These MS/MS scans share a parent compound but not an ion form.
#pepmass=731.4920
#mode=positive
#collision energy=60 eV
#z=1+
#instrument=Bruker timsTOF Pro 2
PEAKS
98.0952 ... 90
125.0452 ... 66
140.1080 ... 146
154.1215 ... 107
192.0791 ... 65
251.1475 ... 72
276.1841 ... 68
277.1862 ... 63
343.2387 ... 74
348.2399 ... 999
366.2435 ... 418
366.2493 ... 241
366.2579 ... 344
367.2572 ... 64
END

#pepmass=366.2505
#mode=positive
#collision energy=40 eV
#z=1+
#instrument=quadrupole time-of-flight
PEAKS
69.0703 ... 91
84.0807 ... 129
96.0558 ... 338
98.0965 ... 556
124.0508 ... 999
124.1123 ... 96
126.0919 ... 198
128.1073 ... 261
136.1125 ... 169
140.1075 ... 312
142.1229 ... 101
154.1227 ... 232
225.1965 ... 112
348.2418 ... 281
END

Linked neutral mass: 365.2424 from 731.4920 as [2M+H]+; 365.2432 from 366.2505 as [M+H]+
Elemental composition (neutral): C18H31N5O3
Interpreted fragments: from the [M+H]+ precursor, 348.2418 C18H30N5O2+, 140.1075 C8H14NO+, 124.0508 C5H6N3O+, 98.0965 C6H12N+, 96.0558 C4H6N3+
Translate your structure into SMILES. CCC(C)(O)CN1CC2(C1)CN(C(=O)CCc1nnc[nH]1)CC(C)(C)O2
